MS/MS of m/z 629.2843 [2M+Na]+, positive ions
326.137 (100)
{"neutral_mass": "303.1471", "formula": "C17H21NO4", "fragments": "326.137 C17H21NNaO4+", "instrument": "Bruker timsTOF Pro 2", "collision_energy": "stepped 20/40/60 eV", "ccs": "247.4"}
